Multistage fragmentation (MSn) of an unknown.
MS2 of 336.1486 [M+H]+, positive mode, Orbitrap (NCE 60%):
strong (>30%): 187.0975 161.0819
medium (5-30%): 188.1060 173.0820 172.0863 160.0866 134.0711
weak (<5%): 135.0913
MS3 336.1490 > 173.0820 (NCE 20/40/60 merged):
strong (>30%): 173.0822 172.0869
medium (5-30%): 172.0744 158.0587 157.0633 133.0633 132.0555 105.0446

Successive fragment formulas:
C15H22N5O2S+ -(C6H13NO2S)-> C9H9N4+
{"formula": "C15H21N5O2S", "smiles": "Cc1cc2ncnc(N3CC(CN(C)S(=O)(=O)C4CC4)C3)c2[nH]1"}
